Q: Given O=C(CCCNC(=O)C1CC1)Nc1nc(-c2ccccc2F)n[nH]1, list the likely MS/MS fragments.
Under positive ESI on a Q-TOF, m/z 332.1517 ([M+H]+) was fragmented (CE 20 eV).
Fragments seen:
> 30 %: m/z 69.034,154.087,179.074
5–30 %: m/z 246.115,314.142,332.152
Collision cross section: 176.3
